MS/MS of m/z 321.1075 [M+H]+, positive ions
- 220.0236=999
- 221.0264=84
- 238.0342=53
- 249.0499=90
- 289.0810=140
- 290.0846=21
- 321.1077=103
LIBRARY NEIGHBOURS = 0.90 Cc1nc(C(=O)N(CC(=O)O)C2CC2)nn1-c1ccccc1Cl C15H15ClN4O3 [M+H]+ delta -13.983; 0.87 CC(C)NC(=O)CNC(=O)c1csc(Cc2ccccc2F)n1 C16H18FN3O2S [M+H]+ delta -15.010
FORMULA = C16H17FN2O2S
FRAGMENTS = 289.0810 C15H14FN2OS+, 249.0499 C12H10FN2OS+, 220.0236 C11H7FNOS+
NEUTRAL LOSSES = CH4O (methanol) to 289.0810
RDBE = 9
GROUPS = amide, methoxy, benzene ring, thiazole, aryl fluoride
NAME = 2-[(2-fluorophenyl)methyl]-4-[2-(methoxymethyl)azetidine-1-carbonyl]-1,3-thiazole
SMILES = COCC1CCN1C(=O)c1csc(Cc2ccccc2F)n1
INSTRUMENT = Bruker timsTOF Pro 2
COLLISION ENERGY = 20 eV
CCS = 172.0
